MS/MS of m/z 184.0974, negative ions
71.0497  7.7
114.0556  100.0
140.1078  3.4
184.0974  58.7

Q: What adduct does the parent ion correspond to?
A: [M-H]-
Q: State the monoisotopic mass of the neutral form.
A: 185.1052
Q: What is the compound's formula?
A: C9H15NO3
Q: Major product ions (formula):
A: 140.1078 C8H14NO-; 114.0556 C5H8NO2-; 71.0497 C4H7O-
Q: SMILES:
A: CC(C)C(=O)N1CCCC1C(=O)O
Q: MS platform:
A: Orbitrap ID-X
Q: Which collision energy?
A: NCE 20/30/60 merged
